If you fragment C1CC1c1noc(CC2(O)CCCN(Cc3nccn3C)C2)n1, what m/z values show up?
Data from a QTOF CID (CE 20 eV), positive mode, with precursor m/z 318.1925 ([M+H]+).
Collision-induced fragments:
Big peaks (over 30%) | 318.1928 [C16H24N5O2+], 95.0607 [C5H7N2+], 236.1397 [C12H18N3O2+]
Mid-size peaks (5 to 30%) | 123.0920 [C7H11N2+], 83.0603 [C4H7N2+], 149.0713 [C8H9N2O+], 300.1819 [C16H22N5O+], 151.0757, 194.1287 [C10H16N3O+], 106.0654 [C7H8N+]
